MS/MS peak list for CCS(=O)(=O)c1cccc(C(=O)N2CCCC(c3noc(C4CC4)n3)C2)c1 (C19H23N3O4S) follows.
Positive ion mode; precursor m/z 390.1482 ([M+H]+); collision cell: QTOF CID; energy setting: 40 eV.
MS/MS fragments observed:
  141.0008 [5]
  168.9959 [7]
  169.0322 [3]
  197.0272 [100]
  322.1226 [21]
Ion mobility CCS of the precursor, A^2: 193.0
